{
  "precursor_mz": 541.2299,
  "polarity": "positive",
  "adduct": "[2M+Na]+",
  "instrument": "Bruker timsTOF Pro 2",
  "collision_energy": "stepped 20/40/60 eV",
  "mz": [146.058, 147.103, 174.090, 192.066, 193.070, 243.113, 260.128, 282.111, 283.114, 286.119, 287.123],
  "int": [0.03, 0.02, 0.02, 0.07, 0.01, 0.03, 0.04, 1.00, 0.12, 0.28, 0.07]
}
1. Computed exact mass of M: 259.1208
2. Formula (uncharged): C15H17NO3
3. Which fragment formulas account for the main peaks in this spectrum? 192.066 C10H10NO3+, 146.058 C7H9NNaO+
4. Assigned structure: C=C(C)CCOC(=O)C1CC(=O)Nc2ccccc21
5. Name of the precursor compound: 3-methylbut-3-en-1-yl 2-oxo-1,2,3,4-tetrahydroquinoline-4-carboxylate
